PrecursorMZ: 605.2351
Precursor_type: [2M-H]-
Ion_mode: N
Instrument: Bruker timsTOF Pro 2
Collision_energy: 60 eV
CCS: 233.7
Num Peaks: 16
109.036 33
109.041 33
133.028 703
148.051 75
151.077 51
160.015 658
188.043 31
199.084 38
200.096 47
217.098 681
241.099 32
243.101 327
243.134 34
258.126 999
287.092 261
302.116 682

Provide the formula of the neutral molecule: C15H17N3O4
For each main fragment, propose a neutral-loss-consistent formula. 302.116 C15H16N3O4-, 258.126 C14H16N3O2-, 217.098 C12H13N2O2-, 160.015 C7H2N3O2-, 133.028 C8H5O2-
Any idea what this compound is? 3-({3-methyl-[1,2]oxazolo[5,4-b]pyridin-5-yl}carbamoyl)cyclohexane-1-carboxylic acid
Deduced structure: c12cc(NC(=O)C3CCCC(C(=O)O)C3)cnc1onc2C
